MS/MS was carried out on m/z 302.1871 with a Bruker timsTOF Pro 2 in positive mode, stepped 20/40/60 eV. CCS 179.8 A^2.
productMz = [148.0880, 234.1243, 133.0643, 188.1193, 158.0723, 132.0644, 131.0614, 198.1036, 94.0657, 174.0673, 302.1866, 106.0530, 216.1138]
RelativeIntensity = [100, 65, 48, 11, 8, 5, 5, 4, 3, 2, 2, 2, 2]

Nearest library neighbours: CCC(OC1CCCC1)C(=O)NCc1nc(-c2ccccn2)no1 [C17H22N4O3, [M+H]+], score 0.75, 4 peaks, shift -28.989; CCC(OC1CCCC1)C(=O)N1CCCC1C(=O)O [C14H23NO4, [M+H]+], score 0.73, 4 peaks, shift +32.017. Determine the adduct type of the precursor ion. [M+H]+. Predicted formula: C17H23N3O2. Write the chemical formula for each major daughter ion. 234.1243 C12H16N3O2+; 188.1193 C11H14N3+; 148.0880 C8H10N3+. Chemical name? N-[5-cyano-2-(methylamino)phenyl]-2-(cyclopentyloxy)butanamide. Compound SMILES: CCC(OC1CCCC1)C(=O)Nc1cc(C#N)ccc1NC.
